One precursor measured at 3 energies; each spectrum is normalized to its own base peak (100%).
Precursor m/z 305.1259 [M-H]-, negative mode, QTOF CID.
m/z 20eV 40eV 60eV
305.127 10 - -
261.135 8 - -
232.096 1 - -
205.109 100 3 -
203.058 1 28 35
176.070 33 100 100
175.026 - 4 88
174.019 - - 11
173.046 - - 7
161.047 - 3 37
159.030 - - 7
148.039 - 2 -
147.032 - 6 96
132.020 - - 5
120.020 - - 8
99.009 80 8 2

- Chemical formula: C14H18N4O4
- Identify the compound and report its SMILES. CCn1c(=O)n(CC)c2nc(NC(=O)CCC(=O)O)ccc21
